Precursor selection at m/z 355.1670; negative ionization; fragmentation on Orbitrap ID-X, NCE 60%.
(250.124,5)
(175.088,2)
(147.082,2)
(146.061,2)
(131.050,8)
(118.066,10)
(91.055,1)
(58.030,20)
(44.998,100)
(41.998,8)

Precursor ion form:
[M+HCOO]-
What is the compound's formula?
C19H22N2O2
Note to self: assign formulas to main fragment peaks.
118.066 C8H8N-, 58.030 C2H4NO-, 41.998 CNO-
Number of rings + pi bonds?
10
Structure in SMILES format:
c1ccccc1C(C)NC(=O)C(Cc1ccccc1)NC(C)=O
